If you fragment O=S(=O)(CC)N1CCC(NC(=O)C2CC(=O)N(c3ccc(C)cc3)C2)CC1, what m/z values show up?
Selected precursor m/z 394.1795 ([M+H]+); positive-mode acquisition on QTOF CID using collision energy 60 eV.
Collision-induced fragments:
77.0388; 0.02 | 84.0810; 0.07 | 91.0544; 0.18 | 92.0627; 0.04 | 93.0701; 0.08 | 118.0674; 0.04 | 120.0814; 1.00 | 146.0972; 0.02 | 174.0921; 0.02
